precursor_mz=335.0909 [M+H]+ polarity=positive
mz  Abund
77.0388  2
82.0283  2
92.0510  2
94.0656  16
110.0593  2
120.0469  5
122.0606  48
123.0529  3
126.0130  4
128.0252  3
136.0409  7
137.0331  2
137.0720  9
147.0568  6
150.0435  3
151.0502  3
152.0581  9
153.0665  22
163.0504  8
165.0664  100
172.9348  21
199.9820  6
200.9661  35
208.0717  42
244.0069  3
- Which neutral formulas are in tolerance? C15H15ClN4O3 (+1.1 ppm), C9H15F4N4O3P (+5.5 ppm), C14H16F2O7 (-8.3 ppm); 100 CHNOPSFCl formulas within 10 ppm
- Give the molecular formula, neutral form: C15H15ClN4O3
- Ion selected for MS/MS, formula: C15H16ClN4O3+
- Which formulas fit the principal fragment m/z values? 208.0717 C9H10N3O3+; 165.0664 C8H9N2O2+; 122.0606 C7H8NO+
- SMILES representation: O=C(Nc1ccccc1Cl)N1CCC(c2cc(=O)[nH]c(=O)[nH]2)C1
- Instrument: Bruker timsTOF Pro 2
- CE: 40 eV
- Collision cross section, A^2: 173.3
